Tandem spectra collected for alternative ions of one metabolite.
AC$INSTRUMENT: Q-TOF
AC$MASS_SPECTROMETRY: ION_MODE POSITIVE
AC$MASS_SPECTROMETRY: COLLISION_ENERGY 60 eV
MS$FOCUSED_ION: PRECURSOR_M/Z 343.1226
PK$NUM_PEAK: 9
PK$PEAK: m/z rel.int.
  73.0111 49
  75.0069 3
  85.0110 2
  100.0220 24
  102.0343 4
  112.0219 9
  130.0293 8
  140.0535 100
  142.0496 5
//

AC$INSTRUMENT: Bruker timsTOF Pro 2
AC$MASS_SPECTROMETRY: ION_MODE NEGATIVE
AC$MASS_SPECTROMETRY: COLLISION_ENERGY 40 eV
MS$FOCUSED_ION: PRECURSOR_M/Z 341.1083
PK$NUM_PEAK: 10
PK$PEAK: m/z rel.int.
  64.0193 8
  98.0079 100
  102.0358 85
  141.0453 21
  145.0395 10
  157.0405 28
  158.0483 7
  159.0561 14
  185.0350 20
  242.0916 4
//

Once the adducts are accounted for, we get 342.1153 from 343.1226 as [M+H]+, 342.1156 from 341.1083 as [M-H]-.
- Based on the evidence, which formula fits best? C17H18N4O2S
- Fragment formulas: from the [M-H]- precursor, 185.0350 C10H5N2O2-; 159.0561 C9H7N2O-; 157.0405 C9H5N2O-; 102.0358 C7H4N-; 98.0079 C4H4NS-
- Proposed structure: Cc1cnc(C(C)(C)NC(=O)CNC(=O)c2ccc(C#N)cc2)s1
